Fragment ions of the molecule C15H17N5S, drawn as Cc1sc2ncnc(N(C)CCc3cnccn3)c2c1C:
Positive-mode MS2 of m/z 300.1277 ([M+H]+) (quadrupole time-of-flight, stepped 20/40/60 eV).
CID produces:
300.129 64
206.075 75
194.076 100
192.060 16
179.055 6
178.052 3
177.048 2
165.048 8
163.033 49
152.041 8
151.034 4
148.009 3
138.038 5
137.018 5
136.022 4
131.061 3
107.061 87
80.050 4
79.030 3
Ion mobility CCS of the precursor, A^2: 163.5
